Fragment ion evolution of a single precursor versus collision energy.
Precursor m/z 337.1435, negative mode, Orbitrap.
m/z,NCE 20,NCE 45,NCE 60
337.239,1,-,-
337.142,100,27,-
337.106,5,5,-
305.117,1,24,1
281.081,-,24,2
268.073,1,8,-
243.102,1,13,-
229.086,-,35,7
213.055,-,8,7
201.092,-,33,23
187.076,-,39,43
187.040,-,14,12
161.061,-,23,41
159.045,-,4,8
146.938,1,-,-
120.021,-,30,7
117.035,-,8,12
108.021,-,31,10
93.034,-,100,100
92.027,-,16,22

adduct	[M-H]-
fragments	305.117 C20H17O3-, 243.102 C15H15O3-, 229.086 C14H13O3-, 201.092 C13H13O2-, 187.076 C12H11O2-, 161.061 C10H9O2-, 120.021 C7H4O2-, 117.035 C8H5O-
formula	C21H22O4
smiles	C=CC(C)(C)c1cc(C=CC(=O)c2ccc(OC)cc2)c(O)cc1O
